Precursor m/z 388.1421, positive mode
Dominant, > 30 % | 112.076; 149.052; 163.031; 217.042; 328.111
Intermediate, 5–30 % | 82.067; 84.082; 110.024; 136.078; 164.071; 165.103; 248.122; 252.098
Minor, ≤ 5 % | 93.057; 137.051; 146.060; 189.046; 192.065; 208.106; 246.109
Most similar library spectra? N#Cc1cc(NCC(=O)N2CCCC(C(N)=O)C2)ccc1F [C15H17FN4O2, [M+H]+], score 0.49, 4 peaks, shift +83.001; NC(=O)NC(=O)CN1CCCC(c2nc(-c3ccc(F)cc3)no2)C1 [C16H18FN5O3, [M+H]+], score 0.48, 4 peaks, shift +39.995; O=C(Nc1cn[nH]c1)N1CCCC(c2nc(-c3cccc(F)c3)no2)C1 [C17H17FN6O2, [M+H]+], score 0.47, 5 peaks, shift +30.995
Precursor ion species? [M+H]+
Neutral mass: 387.1343
What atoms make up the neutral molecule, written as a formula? C18H18FN5O4
Can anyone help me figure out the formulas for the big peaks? 328.111 C17H15FN3O3+; 217.042 C11H6FN2O2+; 163.031 C8H4FN2O+; 149.052 C8H6FN2+; 112.076 C6H10NO+
Identify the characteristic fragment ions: 84.082 = tetrahydropyridinium (piperidine type)
Annotated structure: O=C1CC(C(=O)N2CCCC(c3nc(-c4ccc(F)cc4)no3)C2)NC(=O)N1
Which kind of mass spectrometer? Bruker timsTOF Pro 2
Collision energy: 40 eV
Collision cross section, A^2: 203.7
